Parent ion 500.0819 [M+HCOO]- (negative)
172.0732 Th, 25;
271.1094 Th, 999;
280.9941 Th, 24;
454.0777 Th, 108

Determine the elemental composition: C22H22BrN3O3. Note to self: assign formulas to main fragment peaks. 454.0777 C22H21BrN3O3-; 271.1094 C15H15N2O3-. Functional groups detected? amide; lactam; benzene ring; aryl bromide. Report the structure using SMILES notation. CC(NC(=O)C1CC(=O)N(c2ccccc2Br)C1)c1ccc2c(c1)CCC(=O)N2. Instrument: Bruker timsTOF Pro 2. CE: 20 eV. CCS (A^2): 209.8.
